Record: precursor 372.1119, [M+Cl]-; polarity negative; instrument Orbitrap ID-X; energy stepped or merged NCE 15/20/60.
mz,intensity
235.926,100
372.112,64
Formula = C19H19N3O3
